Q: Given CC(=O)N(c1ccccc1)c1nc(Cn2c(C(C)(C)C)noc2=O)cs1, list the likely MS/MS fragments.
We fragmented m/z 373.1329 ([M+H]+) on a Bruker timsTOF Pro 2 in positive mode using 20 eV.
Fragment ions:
strong (>30%): 231.059 [C12H11N2OS+] 331.123 [C16H19N4O2S+] 373.134 [C18H21N4O3S+]
medium (5-30%): 189.049 [C10H9N2S+]
Collision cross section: 184.1
